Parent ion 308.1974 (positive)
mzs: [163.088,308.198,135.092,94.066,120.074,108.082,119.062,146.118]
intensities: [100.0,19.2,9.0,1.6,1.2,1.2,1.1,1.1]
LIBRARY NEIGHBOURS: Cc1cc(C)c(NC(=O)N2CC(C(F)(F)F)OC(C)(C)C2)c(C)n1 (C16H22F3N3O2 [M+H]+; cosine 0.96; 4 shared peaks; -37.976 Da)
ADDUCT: [M+H]+
CANDIDATE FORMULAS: C16H25N3O3 (+1.7 ppm), C13H26FN3O4 (-2.0 ppm), C11H26ClN7O (+4.5 ppm), C16H28ClF2N (+7.5 ppm), C14H24F3N3O (+9.7 ppm); 14 CHNOPSFCl formulas within 10 ppm
FORMULA: C16H25N3O3
SMILES: c1(C)cc(C)nc(C)c1NC(=O)N1CCOC(COCC)C1
INSTRUMENT: Bruker timsTOF Pro 2
COLLISION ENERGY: 20/40/60 eV combined
CCS: 176.8
